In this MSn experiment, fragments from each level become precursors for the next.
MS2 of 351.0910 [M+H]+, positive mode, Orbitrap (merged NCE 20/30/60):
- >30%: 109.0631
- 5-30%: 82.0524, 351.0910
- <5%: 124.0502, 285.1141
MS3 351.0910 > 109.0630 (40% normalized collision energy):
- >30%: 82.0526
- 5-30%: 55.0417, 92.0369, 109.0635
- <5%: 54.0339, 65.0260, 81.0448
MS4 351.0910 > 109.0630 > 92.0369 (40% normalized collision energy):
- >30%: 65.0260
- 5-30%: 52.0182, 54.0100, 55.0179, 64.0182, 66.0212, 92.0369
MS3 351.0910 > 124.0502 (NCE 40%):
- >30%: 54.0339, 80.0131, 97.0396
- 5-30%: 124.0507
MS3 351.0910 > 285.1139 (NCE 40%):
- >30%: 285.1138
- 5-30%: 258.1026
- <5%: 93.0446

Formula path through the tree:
C18H15N4O2S+ -(C13H8NO2S)-> C5H7N3+ -(H3N)-> C5H4N2+
{"formula": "C18H14N4O2S", "class": "Benzenoids > Benzene and substituted derivatives > Biphenyls and derivatives", "smiles": "N#Cc1ccc(-c2ccc(S(=O)(=O)Nc3cccc(N)n3)cc2)cc1"}
